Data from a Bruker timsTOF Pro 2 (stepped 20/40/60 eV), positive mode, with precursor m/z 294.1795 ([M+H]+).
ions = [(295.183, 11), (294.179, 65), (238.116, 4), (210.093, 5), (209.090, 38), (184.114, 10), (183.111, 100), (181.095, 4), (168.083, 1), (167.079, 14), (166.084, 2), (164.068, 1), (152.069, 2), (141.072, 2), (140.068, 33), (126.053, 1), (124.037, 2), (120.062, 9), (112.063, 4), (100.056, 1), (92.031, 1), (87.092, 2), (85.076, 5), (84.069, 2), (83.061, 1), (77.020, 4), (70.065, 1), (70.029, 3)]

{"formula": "C13H22F3N3O", "smiles": "CC(N1CCN(C(=O)NCCC2CC2)CC1)C(F)(F)F"}
